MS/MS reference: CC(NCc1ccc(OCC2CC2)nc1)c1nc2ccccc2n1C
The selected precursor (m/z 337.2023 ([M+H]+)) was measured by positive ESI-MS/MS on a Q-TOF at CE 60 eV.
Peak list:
mz[77.040] = 3
mz[80.051] = 19
mz[91.055] = 4
mz[92.050] = 41
mz[106.066] = 5
mz[108.045] = 57
mz[117.058] = 2
mz[118.054] = 8
mz[118.066] = 3
mz[119.061] = 8
mz[131.061] = 11
mz[133.077] = 100
mz[143.061] = 5
mz[144.069] = 9
mz[158.084] = 4
mz[159.093] = 50
CCS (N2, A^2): 177.9
